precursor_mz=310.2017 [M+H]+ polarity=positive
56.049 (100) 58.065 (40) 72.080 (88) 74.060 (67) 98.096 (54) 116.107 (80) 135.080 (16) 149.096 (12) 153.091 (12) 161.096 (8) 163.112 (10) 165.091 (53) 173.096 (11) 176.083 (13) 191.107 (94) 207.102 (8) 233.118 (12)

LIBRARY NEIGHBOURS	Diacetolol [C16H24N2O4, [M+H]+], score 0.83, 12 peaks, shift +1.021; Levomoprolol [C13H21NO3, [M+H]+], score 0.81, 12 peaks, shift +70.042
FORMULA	C17H27NO4
PRECURSOR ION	C17H28NO4+
FRAGMENTS	191.107 C12H15O2+, 116.107 C6H14NO+, 74.060 C3H8NO+, 72.080 C4H10N+, 56.049 C3H6N+
CLASS	Benzenoids / Phenol esters
SMILES	O(C(C)=O)c1c(C)cc(OCC(O)CNC(C)C)c(C)c1C
NAME	Metipranolol
INSTRUMENT	Orbitrap ID-X
COLLISION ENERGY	NCE 45
